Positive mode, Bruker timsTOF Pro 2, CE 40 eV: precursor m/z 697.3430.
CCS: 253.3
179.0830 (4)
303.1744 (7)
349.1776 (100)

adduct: [2M+H]+
formula: C18H24N2O5
precursor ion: C36H49N4O10+
fragments: 349.1776 C18H25N2O5+; 179.0830 C9H11N2O2+
smiles: CCOc1cccnc1C(=O)N1CCC(C2CCC(C(=O)O)O2)CC1
name: (2R,5S)-5-[1-(3-ethoxypyridine-2-carbonyl)piperidin-4-yl]oxolane-2-carboxylic acid
